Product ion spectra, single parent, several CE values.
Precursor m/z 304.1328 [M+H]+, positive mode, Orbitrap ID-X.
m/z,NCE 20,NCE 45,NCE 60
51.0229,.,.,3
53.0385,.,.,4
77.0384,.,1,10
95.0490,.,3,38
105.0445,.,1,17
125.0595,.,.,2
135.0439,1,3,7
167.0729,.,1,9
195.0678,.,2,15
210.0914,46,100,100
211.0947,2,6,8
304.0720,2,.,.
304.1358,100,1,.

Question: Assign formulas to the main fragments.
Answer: 210.0914 C14H12NO+, 195.0678 C13H9NO+, 95.0490 C6H7O+
Question: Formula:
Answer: C20H17NO2
Question: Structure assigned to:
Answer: phenyl 4-methoxy-N-phenylbenzenecarboximidoate
Question: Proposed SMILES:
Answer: COc1ccc(C(=Nc2ccccc2)Oc2ccccc2)cc1
